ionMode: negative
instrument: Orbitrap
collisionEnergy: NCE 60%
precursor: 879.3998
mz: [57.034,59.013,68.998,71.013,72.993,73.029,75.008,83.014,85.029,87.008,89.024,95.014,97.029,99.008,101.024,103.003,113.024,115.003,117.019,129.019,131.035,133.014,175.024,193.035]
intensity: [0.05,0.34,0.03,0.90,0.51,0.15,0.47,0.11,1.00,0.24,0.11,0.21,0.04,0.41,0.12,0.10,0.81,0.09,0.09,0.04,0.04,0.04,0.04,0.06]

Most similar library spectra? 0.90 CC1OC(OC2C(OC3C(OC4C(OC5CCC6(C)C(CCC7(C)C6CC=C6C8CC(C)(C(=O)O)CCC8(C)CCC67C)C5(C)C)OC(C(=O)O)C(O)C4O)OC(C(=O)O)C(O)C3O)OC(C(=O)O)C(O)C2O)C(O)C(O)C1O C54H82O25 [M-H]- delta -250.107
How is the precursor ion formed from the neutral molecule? [M-H]-
Neutral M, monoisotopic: 880.4093
Which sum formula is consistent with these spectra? C44H64O18
Is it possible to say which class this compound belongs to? Lipids and lipid-like molecules > Prenol lipids > Terpene glycosides
From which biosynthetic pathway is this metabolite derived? Terpenoids; Triterpenoids; Oleanane triterpenoids
Proposed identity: 22-Acetoxyglycyrrhizin
Structural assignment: CC(=O)OC1CC(C)(C(=O)O)CC2C3=CC(=O)C4C5(C)CCC(OC6OC(C(=O)O)C(O)C(O)C6OC6OC(C(=O)O)C(O)C(O)C6O)C(C)(C)C5CCC4(C)C3(C)CCC12C
What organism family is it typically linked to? Fabaceae
